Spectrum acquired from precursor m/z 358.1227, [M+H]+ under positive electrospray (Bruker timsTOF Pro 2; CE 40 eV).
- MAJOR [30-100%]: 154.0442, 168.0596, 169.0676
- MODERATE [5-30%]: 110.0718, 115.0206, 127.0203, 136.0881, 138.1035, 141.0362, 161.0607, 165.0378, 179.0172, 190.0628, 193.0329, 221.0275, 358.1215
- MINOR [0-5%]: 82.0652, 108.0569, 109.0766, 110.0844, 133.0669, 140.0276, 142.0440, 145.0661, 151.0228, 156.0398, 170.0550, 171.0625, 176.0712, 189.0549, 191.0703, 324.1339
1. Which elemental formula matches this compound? C18H19N3O3S
2. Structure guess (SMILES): CCn1c(SCc2cc(=O)oc3c(C)c(O)ccc23)nnc1C1CC1
